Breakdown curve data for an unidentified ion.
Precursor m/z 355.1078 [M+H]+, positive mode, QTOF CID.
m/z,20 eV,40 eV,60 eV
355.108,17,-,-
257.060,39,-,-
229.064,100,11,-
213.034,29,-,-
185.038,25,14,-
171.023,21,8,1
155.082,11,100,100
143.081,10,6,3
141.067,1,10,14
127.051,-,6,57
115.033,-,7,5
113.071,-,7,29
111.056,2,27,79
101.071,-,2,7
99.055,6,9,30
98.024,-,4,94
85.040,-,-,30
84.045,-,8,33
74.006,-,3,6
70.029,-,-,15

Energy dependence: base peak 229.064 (C9H13N2O3S+) at low CE -> 155.082 (C7H11N2O2+) at high CE.
Fragments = 257.060 C10H13N2O4S+, 229.064 C9H13N2O3S+, 213.034 C8H9N2O3S+, 185.038 C7H9N2O2S+, 155.082 C7H11N2O2+, 143.081 C6H11N2O2+, 141.067 C6H9N2O2+, 127.051 C5H7N2O2+
Formula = C14H18N4O5S
Smiles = CCN(C(=O)CSCC(=O)Nc1cc(C)on1)C1CC(=O)NC1=O
